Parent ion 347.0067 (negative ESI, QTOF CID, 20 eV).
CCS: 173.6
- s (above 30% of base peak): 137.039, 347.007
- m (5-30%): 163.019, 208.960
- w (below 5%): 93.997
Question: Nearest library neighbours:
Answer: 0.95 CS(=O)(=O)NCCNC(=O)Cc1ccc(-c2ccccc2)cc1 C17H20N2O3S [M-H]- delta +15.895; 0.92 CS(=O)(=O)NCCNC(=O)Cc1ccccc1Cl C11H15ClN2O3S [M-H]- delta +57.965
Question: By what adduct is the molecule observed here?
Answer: [M-H]-
Question: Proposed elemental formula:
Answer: C12H17BrN2O3S
Question: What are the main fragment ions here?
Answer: 208.960 C9H6BrO-, 137.039 C3H9N2O2S-
Question: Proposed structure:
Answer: Cc1ccc(CC(=O)NCCNS(C)(=O)=O)cc1Br
